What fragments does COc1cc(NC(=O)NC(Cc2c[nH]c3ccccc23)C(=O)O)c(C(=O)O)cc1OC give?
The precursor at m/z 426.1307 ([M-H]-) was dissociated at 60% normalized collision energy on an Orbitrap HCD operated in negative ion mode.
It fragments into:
41.998 [41], 72.008 [13], 100.003 [15], 116.050 [24], 122.024 [39], 130.065 [12],
137.047 [36], 142.065 [100]
